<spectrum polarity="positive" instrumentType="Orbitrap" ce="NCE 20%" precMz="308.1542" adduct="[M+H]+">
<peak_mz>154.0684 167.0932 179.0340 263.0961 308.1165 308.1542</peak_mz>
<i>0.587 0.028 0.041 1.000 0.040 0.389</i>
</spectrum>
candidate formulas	C8H20F3N5O4 (+0.6 ppm), C14H21N5OS (+0.8 ppm), C9H16F3N9 (-3.8 ppm), C11H19F6N3 (-4.5 ppm), C12H26N3O2PS (-4.6 ppm); 11 CHNOPSFCl formulas within 5 ppm
formula	C14H21N5OS
neutral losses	C2H7N (dimethylamine or ethylamine) to 263.0961
smiles	CN(C)C(=O)c1cn[nH]c1NCc1ncc(C(C)(C)C)s1
